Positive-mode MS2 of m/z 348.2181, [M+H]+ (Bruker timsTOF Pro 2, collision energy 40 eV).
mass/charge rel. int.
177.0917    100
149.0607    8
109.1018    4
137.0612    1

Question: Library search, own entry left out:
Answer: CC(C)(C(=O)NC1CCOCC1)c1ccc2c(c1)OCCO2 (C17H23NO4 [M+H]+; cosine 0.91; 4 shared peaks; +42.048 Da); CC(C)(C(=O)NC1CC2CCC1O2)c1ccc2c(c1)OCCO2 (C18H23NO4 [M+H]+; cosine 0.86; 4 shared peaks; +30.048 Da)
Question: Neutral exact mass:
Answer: 347.2097
Question: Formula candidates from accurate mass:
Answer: C21H25N5 (-0.5 ppm), C20H29NO4 (+3.4 ppm), C10H28ClF2N9 (-4.6 ppm), C14H30N5O3P (+6.3 ppm); 21 CHNOPSFCl formulas within 10 ppm
Question: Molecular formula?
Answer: C20H29NO4
Question: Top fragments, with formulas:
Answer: 177.0917 C11H13O2+, 149.0607 C9H9O2+, 109.1018 C8H13+
Question: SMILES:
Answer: CC1(C)CC(NC(=O)C(C)(C)c2ccc3c(c2)OCCO3)C(C)(C)O1
Question: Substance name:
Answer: 2-(2,3-dihydro-1,4-benzodioxin-6-yl)-2-methyl-N-(2,2,5,5-tetramethyloxolan-3-yl)propanamide
